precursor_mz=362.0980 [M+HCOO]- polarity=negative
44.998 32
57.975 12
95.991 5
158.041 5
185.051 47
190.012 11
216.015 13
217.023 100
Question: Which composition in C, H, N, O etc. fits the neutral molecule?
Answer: C16H16FN3OS
Question: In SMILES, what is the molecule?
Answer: CC(C)(C)NC(=O)c1csc2nc(-c3ccc(F)cc3)cn12
Question: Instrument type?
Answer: Orbitrap ID-X
Question: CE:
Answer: 60% (normalized)
